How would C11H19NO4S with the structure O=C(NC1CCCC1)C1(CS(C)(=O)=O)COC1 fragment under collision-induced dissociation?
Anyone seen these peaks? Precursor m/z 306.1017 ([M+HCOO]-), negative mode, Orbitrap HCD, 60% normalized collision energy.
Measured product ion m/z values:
44.9977:86 63.9619:54[O2S-] 78.9854:100[CH3O2S-]
